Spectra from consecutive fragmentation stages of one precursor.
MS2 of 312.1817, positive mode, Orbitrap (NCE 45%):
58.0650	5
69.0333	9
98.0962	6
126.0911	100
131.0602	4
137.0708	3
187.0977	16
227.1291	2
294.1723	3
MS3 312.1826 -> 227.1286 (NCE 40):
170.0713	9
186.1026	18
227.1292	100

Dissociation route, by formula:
C17H22N5O+ -(C4H7NO)-> C13H15N4+
- Fragmented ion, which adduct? [M+H]+
- Predicted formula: C17H21N5O
- Structural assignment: Cc1nc(NC(C)CN2CCCC2=O)cc(-c2ccccn2)n1
